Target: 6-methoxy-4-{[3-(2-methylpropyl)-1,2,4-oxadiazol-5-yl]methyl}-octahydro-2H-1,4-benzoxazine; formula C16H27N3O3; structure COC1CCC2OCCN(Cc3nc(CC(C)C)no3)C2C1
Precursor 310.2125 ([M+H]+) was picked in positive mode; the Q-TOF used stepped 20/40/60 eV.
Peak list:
m/z, intensité, attribution
77.0383, 4, C6H5+
79.0544, 14, C6H7+
81.0699, 3, C6H9+
111.0664, 3, C6H9NO+
111.0812, 7, C7H11O+
112.0766, 13, C6H10NO+
152.1078, 12, C9H14NO+
154.1228, 7, C9H16NO+
184.1340, 100, C10H18NO2+
310.2122, 15, C16H28N3O3+
